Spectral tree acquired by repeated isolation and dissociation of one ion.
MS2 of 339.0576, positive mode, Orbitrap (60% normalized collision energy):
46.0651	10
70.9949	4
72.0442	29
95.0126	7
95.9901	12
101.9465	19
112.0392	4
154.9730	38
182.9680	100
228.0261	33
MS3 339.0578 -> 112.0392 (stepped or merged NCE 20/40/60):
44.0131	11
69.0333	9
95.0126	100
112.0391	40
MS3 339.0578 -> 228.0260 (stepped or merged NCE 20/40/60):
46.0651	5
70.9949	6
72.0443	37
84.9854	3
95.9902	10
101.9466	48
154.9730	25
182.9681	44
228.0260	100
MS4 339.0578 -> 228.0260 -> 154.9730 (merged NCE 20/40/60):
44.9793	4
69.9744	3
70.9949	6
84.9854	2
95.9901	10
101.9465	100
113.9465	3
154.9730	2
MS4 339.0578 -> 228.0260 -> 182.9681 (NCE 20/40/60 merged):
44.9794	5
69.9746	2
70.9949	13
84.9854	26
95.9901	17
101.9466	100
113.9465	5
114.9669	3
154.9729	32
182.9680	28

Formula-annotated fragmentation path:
C13H15N4O3S2+ -(C8H9N3OS2)-> C5H6NO2+
C13H15N4O3S2+ -(C5H5NO2)-> C8H10N3OS2+ -(C3H7NO)-> C5H3N2S2+
C13H15N4O3S2+ -(C5H5NO2)-> C8H10N3OS2+ -(C2H7N)-> C6H3N2OS2+
Q: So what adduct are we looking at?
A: [M+H]+
Q: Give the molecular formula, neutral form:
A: C13H14N4O3S2
Q: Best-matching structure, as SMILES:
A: Cc1nc(NC(=S)NC(=O)c2ccco2)sc1C(=O)N(C)C
